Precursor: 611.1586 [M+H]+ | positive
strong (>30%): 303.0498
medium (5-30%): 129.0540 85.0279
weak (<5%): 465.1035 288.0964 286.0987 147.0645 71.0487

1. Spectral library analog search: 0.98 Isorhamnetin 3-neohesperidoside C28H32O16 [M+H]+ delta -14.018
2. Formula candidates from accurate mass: C41H23FN2OS (-0.3 ppm), C22H30ClF2N6O8P (-1.0 ppm), C18H36ClFO19 (-1.7 ppm), C27H30O16 (-3.4 ppm); 511 CHNOPSFCl formulas within 5 ppm
3. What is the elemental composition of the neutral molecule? C27H30O16
4. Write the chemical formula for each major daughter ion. 303.0498 C15H11O7+; 129.0540 C6H9O3+; 85.0279 C4H5O2+
5. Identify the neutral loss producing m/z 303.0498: C12H20O9
6. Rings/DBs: 13
7. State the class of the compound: Flavonoids / Flavonoid glycosides
8. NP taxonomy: Shikimates and Phenylpropanoids / Flavonoids / Flavonols
9. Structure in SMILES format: Oc1cc(O)c2c(=O)c(OC3OC(COC4OC(C)C(O)C(O)C4O)C(O)C(O)C3O)c(-c3ccc(O)c(O)c3)oc2c1
10. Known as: RUTIN
11. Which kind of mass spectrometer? Orbitrap ID-X
12. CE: 15% (normalized)
